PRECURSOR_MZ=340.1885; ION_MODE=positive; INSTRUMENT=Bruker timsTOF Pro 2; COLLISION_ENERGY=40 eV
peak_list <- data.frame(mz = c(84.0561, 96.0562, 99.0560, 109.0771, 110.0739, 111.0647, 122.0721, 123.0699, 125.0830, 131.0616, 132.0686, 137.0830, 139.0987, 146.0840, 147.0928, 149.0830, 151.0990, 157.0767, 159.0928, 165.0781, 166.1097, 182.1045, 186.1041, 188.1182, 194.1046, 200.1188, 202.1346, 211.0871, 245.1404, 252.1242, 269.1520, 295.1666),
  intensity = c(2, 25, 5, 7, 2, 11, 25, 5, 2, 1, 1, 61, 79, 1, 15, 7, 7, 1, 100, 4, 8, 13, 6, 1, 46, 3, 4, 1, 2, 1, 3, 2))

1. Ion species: [M+H]+
2. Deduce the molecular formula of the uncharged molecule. C17H21N7O
3. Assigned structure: Cc1nnc2n1CC(C(N)=O)N(CCc1nc3ccccc3n1C)C2
